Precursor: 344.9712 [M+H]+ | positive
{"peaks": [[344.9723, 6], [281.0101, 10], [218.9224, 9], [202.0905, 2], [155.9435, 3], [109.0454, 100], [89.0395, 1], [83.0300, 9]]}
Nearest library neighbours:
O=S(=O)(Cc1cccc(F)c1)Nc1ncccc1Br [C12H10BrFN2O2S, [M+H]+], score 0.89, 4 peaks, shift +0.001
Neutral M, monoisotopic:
343.9630
Formula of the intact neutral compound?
C12H10BrFN2O2S
Main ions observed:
218.9224 C5H4BrN2OS+, 109.0454 C7H6F+
What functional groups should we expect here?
sulfonamide; benzene ring; pyridine; aryl fluoride; aryl bromide
Please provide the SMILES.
O=S(=O)(Cc1cccc(F)c1)Nc1ccc(Br)cn1
Identified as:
N-(5-bromopyridin-2-yl)-1-(3-fluorophenyl)methanesulfonamide
MS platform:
Bruker timsTOF Pro 2
Collision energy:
stepped 20/40/60 eV
Collision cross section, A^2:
158.8
